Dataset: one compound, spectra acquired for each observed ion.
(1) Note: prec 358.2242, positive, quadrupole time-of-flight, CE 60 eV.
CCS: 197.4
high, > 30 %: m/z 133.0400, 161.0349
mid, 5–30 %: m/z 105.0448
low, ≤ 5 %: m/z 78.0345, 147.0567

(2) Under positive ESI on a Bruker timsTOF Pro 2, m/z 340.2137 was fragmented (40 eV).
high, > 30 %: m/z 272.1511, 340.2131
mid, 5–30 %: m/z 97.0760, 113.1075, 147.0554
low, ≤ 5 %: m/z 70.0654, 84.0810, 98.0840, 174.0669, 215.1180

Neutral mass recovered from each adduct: 357.2169 from 358.2242 as [M+H]+, 357.2170 from 340.2137 as [M+H-H2O]+.
Chemical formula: C19H27N5O2
Which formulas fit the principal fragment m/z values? from the [M+H]+ precursor, 161.0349 C8H5N2O2+, 133.0400 C7H5N2O+, 105.0448 C6H5N2+
In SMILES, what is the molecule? CN1CCN(C(=O)c2ccc3c(c2)[nH]c(=O)n3C2CCCC2)C(CN)C1
